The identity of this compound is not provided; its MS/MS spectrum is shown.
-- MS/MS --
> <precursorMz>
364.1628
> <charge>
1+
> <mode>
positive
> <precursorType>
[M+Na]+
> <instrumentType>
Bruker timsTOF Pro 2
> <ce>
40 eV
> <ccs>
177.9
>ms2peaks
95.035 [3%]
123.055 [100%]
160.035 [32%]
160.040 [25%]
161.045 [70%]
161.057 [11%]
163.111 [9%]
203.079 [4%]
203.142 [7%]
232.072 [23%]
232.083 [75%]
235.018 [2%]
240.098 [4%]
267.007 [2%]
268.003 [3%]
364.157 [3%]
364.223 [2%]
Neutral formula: C19H23N3O3. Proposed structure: CN(C)C(=O)CNC(=O)c1ccoc1CN1c2ccccc2CC1C.
